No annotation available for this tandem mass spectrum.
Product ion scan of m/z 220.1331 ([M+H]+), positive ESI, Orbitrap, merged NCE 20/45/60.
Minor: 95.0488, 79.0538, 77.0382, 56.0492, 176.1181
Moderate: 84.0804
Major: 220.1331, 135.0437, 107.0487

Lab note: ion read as [M+H]+, so M = 220.1331 - 1.0073 = 219.1258 Da.
5 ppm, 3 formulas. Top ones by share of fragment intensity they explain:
C13H17NO2 -0.5 ppm, 99%
C8H18ClN5 +3.4 ppm, 50%
C6H17N7S -3.6 ppm, 52%
A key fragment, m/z 107.0487, matches C7H7O+ derived from C13H17NO2 and has no counterpart in C6H17N7S.
Given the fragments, C13H17NO2 is the most plausible formula (-0.5 ppm; RDBE 6).
Going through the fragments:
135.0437 C8H7O2+, loss of piperidine (C5H11N)
107.0487 C7H7O+, loss of C6H11NO
95.0488 C6H7O+, loss of C7H11NO
84.0804 C5H10N+, loss of C8H8O2; tetrahydropyridinium (piperidine type)
Likely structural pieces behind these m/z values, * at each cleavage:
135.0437 *Cc1ccc(C(=O)O)cc1
107.0487 *C(=O)c1ccc(*)cc1
84.0804 *N1CCCCC1
Answer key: 4-(piperidin-1-ylmethyl)benzoic acid (C13H17NO2); SMILES O=C(O)c1ccc(CN2CCCCC2)cc1
